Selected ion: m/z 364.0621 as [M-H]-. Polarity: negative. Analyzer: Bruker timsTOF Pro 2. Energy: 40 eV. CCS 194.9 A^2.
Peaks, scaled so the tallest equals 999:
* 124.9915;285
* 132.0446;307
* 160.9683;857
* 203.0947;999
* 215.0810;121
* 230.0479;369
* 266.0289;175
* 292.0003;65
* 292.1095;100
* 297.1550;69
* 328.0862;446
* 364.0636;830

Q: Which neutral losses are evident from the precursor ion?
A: ClH (hydrogen chloride) to 328.0862
Q: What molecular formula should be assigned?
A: C17H17Cl2N3O2
Q: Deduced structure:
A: O=C(Nc1cccc(CNc2ncc(Cl)cc2Cl)c1)C1CCCO1
